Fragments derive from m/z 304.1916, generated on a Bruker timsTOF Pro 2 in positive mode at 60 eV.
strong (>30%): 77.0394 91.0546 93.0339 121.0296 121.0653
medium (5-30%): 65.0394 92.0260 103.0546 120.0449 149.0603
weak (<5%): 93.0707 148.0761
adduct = [M+H]+
formula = C18H25NO3
groups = amide; benzene ring; morpholine
smiles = CCOc1cccc(C(=O)N2CCOCC2CC2CCC2)c1
name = 3-(cyclobutylmethyl)-4-(3-ethoxybenzoyl)morpholine
